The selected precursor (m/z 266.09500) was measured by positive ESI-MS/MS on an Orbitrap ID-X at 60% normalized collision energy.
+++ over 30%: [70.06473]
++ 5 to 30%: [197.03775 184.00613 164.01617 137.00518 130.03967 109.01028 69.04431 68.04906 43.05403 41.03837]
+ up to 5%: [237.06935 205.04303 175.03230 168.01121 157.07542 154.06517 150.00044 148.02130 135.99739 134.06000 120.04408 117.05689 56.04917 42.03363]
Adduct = [M+H]+
Formula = C12H15N3O2S
Smiles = CN(C1=NS(=O)(=O)c2ccccc21)C1CCNC1
